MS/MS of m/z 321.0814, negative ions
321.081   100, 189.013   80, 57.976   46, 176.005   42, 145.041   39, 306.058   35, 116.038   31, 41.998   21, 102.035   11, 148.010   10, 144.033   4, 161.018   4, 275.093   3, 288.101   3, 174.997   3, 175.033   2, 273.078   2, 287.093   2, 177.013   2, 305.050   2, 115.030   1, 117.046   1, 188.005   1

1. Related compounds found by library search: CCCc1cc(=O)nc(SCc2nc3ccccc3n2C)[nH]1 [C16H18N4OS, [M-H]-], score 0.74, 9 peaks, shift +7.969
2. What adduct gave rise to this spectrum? [M-H]-
3. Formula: C17H14N4OS
4. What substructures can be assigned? thioether, benzene ring, imidazole, pyrimidine
5. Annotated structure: Cn1c(CSc2nc(=O)c3ccccc3[nH]2)nc2ccccc21
6. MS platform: Orbitrap ID-X, MSn scans merged into one pseudo-MS2
7. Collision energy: merged NCE 20/40/45/60
